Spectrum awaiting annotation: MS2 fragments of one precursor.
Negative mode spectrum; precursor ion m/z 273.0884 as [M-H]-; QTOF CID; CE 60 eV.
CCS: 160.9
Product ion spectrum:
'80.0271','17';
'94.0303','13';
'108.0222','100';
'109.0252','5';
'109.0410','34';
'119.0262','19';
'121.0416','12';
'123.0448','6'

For [M-H]- the neutral molecule weighs 273.0884 + 1.0073 = 274.0957.
Even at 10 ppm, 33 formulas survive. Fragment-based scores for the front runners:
C14H14N2O4 +1.2 ppm, 100%
C11H15FN2O5 -3.0 ppm, 100%
C9H15ClN6O2 +4.3 ppm, 98%
C8H15N6O3P +4.9 ppm, 98%
Tied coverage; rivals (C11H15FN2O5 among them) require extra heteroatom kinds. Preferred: C14H14N2O4, +1.2 ppm, RDBE 9.
Peak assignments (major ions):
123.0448 C7H7O2-, loss of C7H6N2O2
121.0416 C6H5N2O-, loss of C8H8O3
119.0262 C6H3N2O-, loss of C8H10O3
109.0410 C5H5N2O-, loss of C9H8O3
108.0222 C6H4O2-, loss of C8H9N2O2
94.0303 C5H4NO-, loss of C9H9NO3
80.0271 C5H4O-, loss of C9H9N2O3
Compound: COc1cccc(OCC(=O)Nc2cccnc2O)c1; Formula: C14H14N2O4
